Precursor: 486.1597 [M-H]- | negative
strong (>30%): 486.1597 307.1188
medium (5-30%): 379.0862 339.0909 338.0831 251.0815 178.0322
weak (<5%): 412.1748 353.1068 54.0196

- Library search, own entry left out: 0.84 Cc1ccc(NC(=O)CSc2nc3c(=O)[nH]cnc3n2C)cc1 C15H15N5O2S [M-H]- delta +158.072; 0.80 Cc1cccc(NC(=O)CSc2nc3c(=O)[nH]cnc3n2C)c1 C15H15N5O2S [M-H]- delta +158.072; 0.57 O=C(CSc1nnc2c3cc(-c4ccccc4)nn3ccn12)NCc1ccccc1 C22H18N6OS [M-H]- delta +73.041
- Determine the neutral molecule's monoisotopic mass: 487.1678
- Give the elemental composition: C26H25N5O3S
- Any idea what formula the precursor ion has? C26H24N5O3S-
- Give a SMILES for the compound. COc1ccccc1C(=O)Nc1ccc(-c2nnc(SCC(=O)Nc3ccc(C)cc3)n2C)cc1
- Instrument: Orbitrap ID-X
- Energy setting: 20% (normalized)
